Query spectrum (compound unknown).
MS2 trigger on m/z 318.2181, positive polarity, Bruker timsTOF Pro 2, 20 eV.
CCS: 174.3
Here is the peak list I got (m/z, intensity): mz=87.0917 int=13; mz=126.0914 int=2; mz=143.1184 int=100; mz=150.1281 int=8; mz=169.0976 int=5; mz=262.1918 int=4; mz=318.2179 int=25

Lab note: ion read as [M+H]+, so M = 318.2181 - 1.0073 = 317.2108 Da.
Candidates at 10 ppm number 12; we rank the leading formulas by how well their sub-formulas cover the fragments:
C18H27N3O2 +1.6 ppm, 100%
C15H28FN3O3 -2.0 ppm, 97%
C15H31N3O2S -9.1 ppm, 97%
Fragment-based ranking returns C18H27N3O2; error = +1.6 ppm, RDBE = 7.
Going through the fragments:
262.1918 C15H24N3O+, loss of C3H4O
169.0976 C8H13N2O2+, loss of C10H15N
150.1281 C10H16N+, loss of C8H12N2O2
143.1184 C7H15N2O+, loss of C11H13NO
87.0917 C4H11N2+, loss of C14H17NO2
It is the C18H27N3O2 compound drawn as CCC(=O)N1CCC(NC(=O)NCCCc2ccccc2C)C1.
Closely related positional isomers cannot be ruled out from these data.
